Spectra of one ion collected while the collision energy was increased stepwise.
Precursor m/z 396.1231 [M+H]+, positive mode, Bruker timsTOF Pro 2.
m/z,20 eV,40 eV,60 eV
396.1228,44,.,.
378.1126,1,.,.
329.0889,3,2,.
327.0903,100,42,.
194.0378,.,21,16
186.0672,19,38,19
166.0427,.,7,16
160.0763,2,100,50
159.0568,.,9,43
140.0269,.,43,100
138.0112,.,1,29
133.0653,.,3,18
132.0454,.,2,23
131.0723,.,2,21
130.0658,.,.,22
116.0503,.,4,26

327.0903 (C18H16ClN2O2+) dominates at low energy and 140.0269 (C7H7ClN+) at high energy.
{"fragments": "327.0903 C18H16ClN2O2+; 194.0378 C10H9ClNO+; 166.0427 C9H9ClN+; 160.0763 C10H10NO+; 140.0269 C7H7ClN+; 138.0112 C7H5ClN+; 132.0454 C8H6NO+; 131.0723 C9H9N+", "formula": "C20H18ClN5O2", "smiles": "O=C(NC1CCN(c2cccc(Cl)c2)C1=O)c1ccccc1Cn1cncn1"}
